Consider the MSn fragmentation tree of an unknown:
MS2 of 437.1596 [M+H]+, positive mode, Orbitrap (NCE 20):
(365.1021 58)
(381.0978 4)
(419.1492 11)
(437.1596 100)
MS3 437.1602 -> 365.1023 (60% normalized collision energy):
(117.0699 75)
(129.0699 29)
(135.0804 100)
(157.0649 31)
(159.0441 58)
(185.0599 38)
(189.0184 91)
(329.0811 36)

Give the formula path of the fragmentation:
C25H25O7+ -(C4H8O)-> C21H17O6+
formula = C25H24O7
np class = Shikimates and Phenylpropanoids; Isoflavonoids
smiles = CC(C)=CCc1c2c(c(O)c3c1OC1Oc4cc(O)ccc4C1(O)C3=O)C=CC(C)(C)O2
name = Erysenegalensein J
reported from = Erythrina senegalensis
